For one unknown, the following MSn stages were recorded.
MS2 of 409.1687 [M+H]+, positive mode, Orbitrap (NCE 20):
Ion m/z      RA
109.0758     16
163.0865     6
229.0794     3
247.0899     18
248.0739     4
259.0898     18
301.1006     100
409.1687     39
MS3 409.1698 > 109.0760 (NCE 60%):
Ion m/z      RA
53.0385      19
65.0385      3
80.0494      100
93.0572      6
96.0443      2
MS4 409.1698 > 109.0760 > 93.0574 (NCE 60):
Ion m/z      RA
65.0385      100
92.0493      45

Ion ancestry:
C22H25N4O2S+ -(C16H16N2O2S)-> C6H9N2+ -(H2N)-> C6H7N+
1. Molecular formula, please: C22H24N4O2S
2. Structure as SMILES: CC(C)c1ccc(-c2nc(C(=O)NCCC(=O)NCc3cccnc3)cs2)cc1
